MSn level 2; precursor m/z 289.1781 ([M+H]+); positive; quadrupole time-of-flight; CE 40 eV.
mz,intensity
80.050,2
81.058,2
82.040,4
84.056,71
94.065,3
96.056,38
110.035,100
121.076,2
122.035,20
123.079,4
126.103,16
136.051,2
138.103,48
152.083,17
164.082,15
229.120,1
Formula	C14H20N6O
Smiles	CC1CC1c1cc(NC(=O)Nc2ccn(C(C)C)n2)[nH]n1
